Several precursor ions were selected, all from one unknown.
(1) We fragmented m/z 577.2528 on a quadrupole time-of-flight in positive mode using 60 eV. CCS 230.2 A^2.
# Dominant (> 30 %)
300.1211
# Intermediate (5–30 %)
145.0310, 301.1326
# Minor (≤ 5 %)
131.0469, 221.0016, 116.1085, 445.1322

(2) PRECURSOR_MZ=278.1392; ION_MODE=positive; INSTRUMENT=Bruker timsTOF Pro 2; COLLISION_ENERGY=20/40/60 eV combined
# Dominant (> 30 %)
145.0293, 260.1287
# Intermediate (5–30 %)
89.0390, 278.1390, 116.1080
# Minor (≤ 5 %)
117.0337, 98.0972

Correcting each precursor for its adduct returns 277.1318 from 577.2528 as [2M+Na]+, 277.1319 from 278.1392 as [M+H]+.
FORMULA	C15H19NO4
FRAGMENTS	from the [2M+Na]+ precursor, 300.1211 C15H19NNaO4+
SMILES	CN(CC(C)(CO)CO)C(=O)c1coc2ccccc12
NAME	N-[3-hydroxy-2-(hydroxymethyl)-2-methylpropyl]-N-methyl-1-benzofuran-3-carboxamide
